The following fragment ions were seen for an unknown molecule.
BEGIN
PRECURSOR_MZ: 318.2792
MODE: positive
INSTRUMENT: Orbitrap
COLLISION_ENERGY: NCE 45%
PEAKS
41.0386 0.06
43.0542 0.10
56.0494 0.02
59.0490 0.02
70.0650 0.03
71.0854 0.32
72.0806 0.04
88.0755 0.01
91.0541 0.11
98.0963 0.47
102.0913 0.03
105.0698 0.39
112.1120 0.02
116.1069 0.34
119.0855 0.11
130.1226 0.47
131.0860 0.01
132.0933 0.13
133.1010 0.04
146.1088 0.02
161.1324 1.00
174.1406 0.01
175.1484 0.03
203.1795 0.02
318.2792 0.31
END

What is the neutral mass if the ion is [M+H]+? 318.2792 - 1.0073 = 317.2719 Da.
Mass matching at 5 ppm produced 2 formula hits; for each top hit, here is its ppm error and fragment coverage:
C21H35NO +0.2 ppm, 100%
C18H36FNO2 -3.4 ppm, 51%
The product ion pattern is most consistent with C21H35NO (mass error +0.2 ppm, RDBE 5).
Fragment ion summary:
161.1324 C12H17+, loss of C9H19NO
132.0933 C10H12+, loss of C11H24NO
130.1226 C7H16NO+, loss of C14H20
119.0855 C9H11+, loss of C12H25NO
116.1069 C6H14NO+, loss of C15H22
98.0963 C6H12N+, loss of C15H24O
71.0854 C5H11+, loss of C16H25NO
The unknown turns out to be Amorolfine; its formula is C21H35NO and its SMILES is CCC(C)(C)c1ccc(CC(C)CN2CC(C)OC(C)C2)cc1.
